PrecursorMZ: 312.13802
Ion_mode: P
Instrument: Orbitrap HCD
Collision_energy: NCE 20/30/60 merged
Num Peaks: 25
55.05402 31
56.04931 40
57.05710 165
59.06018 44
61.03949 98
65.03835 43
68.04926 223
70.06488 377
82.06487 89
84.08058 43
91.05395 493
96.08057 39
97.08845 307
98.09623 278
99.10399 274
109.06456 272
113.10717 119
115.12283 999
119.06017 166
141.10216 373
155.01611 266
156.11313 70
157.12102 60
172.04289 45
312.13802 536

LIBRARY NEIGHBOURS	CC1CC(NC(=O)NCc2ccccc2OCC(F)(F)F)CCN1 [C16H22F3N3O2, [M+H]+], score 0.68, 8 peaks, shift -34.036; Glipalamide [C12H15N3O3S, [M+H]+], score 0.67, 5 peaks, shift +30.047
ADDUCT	[M+H]+
FORMULA	C14H21N3O3S
RDBE	6
CLASS	Benzene and substituted derivatives / Benzenesulfonamides
GROUPS	sulfonamide, urea, benzene ring
SMILES	C(=O)(NN1CCCCCC1)NS(=O)(=O)c1ccc(C)cc1
NAME	tolazamide
